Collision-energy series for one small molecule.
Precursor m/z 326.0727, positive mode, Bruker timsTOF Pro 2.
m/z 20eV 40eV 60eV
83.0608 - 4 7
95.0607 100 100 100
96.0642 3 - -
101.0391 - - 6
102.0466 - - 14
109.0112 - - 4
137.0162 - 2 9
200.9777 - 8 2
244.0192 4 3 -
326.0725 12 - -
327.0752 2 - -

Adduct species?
[M+H]+
Which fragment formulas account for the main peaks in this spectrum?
102.0466 C8H6+; 95.0607 C5H7N2+
Molecular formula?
C14H16ClN3O2S
Write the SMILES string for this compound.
c1cc(CN(C)C2CS(=O)(=O)c3ccc(Cl)cc32)n(C)n1
